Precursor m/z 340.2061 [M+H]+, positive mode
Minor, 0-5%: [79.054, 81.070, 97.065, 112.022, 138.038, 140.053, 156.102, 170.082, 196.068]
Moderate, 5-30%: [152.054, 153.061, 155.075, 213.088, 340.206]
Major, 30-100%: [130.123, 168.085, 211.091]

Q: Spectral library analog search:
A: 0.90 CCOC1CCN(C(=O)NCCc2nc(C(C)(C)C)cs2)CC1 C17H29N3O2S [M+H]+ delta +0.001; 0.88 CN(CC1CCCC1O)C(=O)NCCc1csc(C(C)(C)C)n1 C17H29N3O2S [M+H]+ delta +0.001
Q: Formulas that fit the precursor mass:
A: C17H26F5N (+0.8 ppm), C17H29N3O2S (+2.3 ppm), C13H29N3O7 (-5.1 ppm); 28 CHNOPSFCl formulas within 10 ppm
Q: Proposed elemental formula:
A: C17H29N3O2S
Q: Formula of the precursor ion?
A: C17H30N3O2S+
Q: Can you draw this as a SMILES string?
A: CN(CC1CCCCO1)C(=O)NCCc1nc(C(C)(C)C)cs1
Q: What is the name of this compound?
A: 3-[2-(4-tert-butyl-1,3-thiazol-2-yl)ethyl]-1-methyl-1-[(oxan-2-yl)methyl]urea
Q: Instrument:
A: Bruker timsTOF Pro 2
Q: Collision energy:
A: 20/40/60 eV combined
Q: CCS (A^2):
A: 184.0
